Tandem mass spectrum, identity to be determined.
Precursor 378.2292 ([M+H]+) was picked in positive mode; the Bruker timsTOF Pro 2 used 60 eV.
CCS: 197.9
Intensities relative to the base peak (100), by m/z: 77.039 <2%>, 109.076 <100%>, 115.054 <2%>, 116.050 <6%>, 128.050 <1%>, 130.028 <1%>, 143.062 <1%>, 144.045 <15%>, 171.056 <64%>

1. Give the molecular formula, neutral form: C22H27N5O
2. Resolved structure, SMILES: Cc1c(CN(C)C(=O)c2cnn(C3CCCC3)c2-c2ccccc2)cnn1C
3. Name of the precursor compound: 1-cyclopentyl-N-[(1,5-dimethyl-1H-pyrazol-4-yl)methyl]-N-methyl-5-phenyl-1H-pyrazole-4-carboxamide
